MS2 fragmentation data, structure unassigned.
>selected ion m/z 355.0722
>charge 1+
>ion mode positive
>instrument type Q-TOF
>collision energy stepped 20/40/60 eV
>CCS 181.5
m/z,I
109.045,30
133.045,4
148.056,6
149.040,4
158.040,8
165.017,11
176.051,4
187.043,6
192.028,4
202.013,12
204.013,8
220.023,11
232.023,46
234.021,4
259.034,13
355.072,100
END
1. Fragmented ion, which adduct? [M+H]+
2. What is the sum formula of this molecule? C19H12F2N2OS
3. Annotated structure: c1cc(-c2csc3nc(Cc4ccc(F)cc4)[nH]c(=O)c23)ccc1F
4. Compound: 5-(4-fluorophenyl)-2-[(4-fluorophenyl)methyl]-3H,4H-thieno[2,3-d]pyrimidin-4-one
